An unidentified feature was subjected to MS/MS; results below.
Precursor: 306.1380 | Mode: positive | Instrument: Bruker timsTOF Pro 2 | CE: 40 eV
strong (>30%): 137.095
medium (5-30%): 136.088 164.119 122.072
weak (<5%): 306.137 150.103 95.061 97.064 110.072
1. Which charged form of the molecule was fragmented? [M+H]+
2. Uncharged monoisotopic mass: 305.1295
3. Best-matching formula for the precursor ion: C16H21ClN3O+
4. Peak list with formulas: 164.119 C9H14N3+; 137.095 C9H13O+; 136.088 C7H10N3+
5. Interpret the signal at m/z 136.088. C7H10N3+
6. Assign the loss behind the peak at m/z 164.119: C7H7ClO
7. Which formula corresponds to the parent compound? C16H20ClN3O
8. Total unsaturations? 8
9. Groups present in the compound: benzene ring; aryl chloride
10. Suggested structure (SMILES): Cc1cc(Cl)ccc1OCCCc1nnc2n1CCCC2
